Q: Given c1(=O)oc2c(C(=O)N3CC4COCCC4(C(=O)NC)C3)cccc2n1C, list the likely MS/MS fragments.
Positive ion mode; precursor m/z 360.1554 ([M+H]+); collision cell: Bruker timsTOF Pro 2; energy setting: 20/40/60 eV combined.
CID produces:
92.050 4 C6H6N+
120.045 37 C7H6NO+
126.092 14 C7H12NO+
148.040 10 C8H6NO2+
167.119 52 C9H15N2O+
176.035 100 C9H6NO3+
301.119 8 C16H17N2O4+
360.156 35 C18H22N3O5+
CCS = 183.7
